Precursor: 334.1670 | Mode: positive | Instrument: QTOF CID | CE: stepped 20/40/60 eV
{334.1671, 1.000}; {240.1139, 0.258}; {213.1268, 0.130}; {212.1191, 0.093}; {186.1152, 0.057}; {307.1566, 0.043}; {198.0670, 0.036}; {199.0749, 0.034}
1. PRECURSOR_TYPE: [M+H]+
2. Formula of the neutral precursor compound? C19H19N5O
3. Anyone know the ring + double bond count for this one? 13
4. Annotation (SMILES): Cc1nnccc1C(=O)Nc1ccc(-c2cn3c(n2)CCCC3)cc1
